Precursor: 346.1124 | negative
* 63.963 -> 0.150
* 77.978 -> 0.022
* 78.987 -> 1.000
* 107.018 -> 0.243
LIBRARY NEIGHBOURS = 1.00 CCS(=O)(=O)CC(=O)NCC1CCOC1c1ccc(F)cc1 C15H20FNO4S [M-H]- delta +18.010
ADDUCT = [M-H]-
NEUTRAL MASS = 347.1191
FORMULA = C18H21NO4S
FRAGMENTS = 107.018 C3H7O2S-, 78.987 CH3O2S-, 63.963 O2S-
SMILES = CCS(=O)(=O)CC(=O)NC(C)c1ccc(Oc2ccccc2)cc1
INSTRUMENT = Bruker timsTOF Pro 2
COLLISION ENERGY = 40 eV
CCS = 190.1
